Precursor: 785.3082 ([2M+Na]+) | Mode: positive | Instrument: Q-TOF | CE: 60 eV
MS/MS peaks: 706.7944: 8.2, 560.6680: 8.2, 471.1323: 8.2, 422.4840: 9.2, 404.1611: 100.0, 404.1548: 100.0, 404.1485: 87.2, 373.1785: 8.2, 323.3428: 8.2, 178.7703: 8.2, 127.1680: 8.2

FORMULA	C20H20FN5O2
